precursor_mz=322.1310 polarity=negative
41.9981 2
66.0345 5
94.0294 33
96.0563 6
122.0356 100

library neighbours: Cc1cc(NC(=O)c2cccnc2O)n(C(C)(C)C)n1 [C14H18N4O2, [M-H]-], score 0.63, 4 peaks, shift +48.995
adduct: [M-H]-
candidate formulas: C17H17N5O2 (+0.2 ppm), C14H21ClF3N3 (+2.1 ppm), C12H18ClN9 (+2.8 ppm), C11H23Cl2N7 (-2.9 ppm), C16H21NO6 (+4.3 ppm); 18 CHNOPSFCl formulas within 5 ppm
formula: C17H17N5O2
fragments: 122.0356 C5H4N3O-; 96.0563 C4H6N3-; 94.0294 C5H4NO-
diagnostic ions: 41.9981 = cyanate
rdbe: 12
smiles: Cc1cn[nH]c1NC(=O)Nc1ccc(Cn2ccccc2=O)cc1
instrument: Orbitrap ID-X
collision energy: NCE 60
